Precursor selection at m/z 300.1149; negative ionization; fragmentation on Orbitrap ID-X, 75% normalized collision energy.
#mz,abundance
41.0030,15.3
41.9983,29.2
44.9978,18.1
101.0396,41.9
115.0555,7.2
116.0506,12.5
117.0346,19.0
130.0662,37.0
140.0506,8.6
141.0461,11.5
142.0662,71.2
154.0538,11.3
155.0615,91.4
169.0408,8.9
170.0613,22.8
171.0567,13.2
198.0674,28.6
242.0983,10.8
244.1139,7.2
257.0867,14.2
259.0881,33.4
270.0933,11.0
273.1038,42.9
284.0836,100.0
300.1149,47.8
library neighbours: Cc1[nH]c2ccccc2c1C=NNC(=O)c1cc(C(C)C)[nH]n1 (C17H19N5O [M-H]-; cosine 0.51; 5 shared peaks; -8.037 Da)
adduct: [M-H]-
formula: C19H15N3O
smiles: Cc1[nH]n2c(=O)cc(-c3ccccc3)nc2c1-c1ccccc1
name: 2-methyl-3,5-diphenylpyrazolo[1,5-a]pyrimidin-7-ol
